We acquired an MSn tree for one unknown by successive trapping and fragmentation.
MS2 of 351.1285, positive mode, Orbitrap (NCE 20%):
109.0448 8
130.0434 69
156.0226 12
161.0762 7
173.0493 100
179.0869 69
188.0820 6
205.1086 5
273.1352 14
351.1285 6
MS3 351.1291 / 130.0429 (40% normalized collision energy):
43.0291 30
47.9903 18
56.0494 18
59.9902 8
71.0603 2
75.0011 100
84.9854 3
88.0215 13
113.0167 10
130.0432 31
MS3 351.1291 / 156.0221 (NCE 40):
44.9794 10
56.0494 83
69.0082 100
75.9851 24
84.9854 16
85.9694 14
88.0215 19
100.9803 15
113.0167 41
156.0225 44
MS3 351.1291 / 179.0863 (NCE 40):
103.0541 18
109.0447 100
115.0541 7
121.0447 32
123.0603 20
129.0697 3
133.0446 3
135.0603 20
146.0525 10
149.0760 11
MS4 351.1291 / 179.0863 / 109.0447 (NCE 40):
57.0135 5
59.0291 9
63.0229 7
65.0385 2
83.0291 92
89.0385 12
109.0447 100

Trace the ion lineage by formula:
C16H20FN4O2S+, minus C12H12FNO2 gives C4H8N3S+
C16H20FN4O2S+, minus C11H14FNO gives C5H6N3OS+
C16H20FN4O2S+, minus C5H8N4OS gives C11H12FO+, minus C4H6O gives C7H6F+
{"adduct": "[M+H]+", "formula": "C16H19FN4O2S", "smiles": "CCc1nnc(NC(=O)NC2(c3ccc(F)cc3)CCOCC2)s1"}
